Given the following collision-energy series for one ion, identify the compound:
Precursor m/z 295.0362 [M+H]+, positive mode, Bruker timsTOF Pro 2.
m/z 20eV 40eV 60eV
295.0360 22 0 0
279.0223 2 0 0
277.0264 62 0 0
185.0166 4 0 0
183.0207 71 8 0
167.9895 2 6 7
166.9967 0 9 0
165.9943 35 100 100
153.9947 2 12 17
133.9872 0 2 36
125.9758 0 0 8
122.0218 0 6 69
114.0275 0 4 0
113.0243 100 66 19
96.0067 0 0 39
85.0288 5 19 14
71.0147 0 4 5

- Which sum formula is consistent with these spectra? C10H9F3N2O3S
- What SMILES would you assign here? O=C(O)C1CC1C(=O)NCc1nc(C(F)(F)F)cs1
